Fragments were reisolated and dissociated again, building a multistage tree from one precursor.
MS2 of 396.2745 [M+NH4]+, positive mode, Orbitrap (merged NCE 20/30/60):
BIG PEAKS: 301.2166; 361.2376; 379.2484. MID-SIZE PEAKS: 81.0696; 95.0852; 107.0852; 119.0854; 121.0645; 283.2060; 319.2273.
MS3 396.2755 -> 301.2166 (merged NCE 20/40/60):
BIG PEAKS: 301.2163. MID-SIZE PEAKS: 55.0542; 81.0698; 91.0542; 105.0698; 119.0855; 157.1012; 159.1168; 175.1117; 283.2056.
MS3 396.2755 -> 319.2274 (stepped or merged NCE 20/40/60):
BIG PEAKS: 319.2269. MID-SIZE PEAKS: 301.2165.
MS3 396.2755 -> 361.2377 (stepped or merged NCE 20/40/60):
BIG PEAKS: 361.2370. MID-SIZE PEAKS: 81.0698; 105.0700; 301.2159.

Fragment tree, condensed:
C22H38NO5+ -(C2H9NO3)-> C20H29O2+
C22H38NO5+ -(C2H7NO2)-> C20H31O3+
C22H38NO5+ -(H5NO)-> C22H33O4+
- Predicted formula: C22H34O5
- Class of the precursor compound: Prenol lipids / Diterpenoids
- Assigned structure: CC(=O)OCC1=CC(=O)CC2C1(C)CCC(C)C2(C)CCC(C)CC(=O)O
- Chemical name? 5-[5-(acetyloxymethyl)-1,2,4a-trimethyl-7-oxo-3,4,8,8a-tetrahydro-2H-naphthalen-1-yl]-3-methylpentanoic acid
